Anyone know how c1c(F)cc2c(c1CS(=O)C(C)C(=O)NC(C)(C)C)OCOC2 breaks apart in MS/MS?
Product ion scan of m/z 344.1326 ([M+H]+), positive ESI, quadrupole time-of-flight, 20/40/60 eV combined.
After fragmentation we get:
83.0294[12] "C5H4F+";
109.0455[58] "C7H6F+";
137.0405[100] "C8H6FO+";
167.0511[36] "C9H8FO2+";
169.0124[6] "C8H6FOS+";
258.0600[6] "C11H13FNO3S+";
314.1224[16] "C15H21FNO3S+";
344.1324[3] "C16H23FNO4S+"
